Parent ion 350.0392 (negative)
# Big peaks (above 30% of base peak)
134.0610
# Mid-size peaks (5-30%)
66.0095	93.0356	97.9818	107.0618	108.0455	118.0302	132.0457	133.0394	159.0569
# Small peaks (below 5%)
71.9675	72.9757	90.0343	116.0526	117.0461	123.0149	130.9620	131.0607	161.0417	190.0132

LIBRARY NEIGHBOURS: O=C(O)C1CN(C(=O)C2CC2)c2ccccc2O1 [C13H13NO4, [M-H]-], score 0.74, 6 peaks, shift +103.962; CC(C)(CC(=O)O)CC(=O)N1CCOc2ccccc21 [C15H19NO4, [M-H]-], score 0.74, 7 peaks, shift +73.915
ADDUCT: [M-H]-
FORMULA: C13H13N5O3S2
FRAGMENTS: 159.0569 C9H7N2O-; 134.0610 C8H8NO-; 133.0394 C7H5N2O-; 132.0457 C8H6NO-; 118.0302 C7H4NO-; 108.0455 C6H6NO-; 97.9818 C2N3S-; 93.0356 C6H5O-
NAME: 4-{2-[(5-amino-1,3,4-thiadiazol-2-yl)sulfanyl]acetyl}-3,4-dihydro-2H-1,4-benzoxazine-2-carboxamide
SMILES: NC(=O)C1CN(C(=O)CSc2nnc(N)s2)c2ccccc2O1
INSTRUMENT: Bruker timsTOF Pro 2
COLLISION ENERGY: 60 eV
CCS: 172.2
